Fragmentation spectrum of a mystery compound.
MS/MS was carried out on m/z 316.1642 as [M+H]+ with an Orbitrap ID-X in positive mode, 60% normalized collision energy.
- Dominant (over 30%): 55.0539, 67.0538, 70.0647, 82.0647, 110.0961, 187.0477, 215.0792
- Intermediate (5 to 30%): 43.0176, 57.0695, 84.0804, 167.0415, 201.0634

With [M+H]+ as the ion type, we get M = 316.1642 - 1.0073 = 315.1569.
formula_candidates=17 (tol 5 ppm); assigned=C15H20F3N3O; error=+3.4 ppm; rdbe=6
Reading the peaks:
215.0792 C10H10F3N2+, loss of C5H11NO
187.0477 C8H6F3N2+, loss of C7H15NO
110.0961 C7H12N+, loss of C8H9F3N2O
82.0647 C5H8N+, loss of C10H13F3N2O
70.0647 C4H8N+, loss of C11H13F3N2O; pyrrolinium (proline/pyrrolidine immonium)
67.0538 C5H7+, loss of C10H14F3N3O
57.0695 C4H9+, loss of C11H12F3N3O; butyl cation
55.0539 C4H7+, loss of C11H14F3N3O
43.0176 C2H3O+, loss of C13H18F3N3
This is N-[1-(oxan-4-yl)pyrrolidin-3-yl]-3-(trifluoromethyl)pyridin-2-amine (C15H20F3N3O): N1(C2CCOCC2)CCC(Nc2ncccc2C(F)(F)F)C1
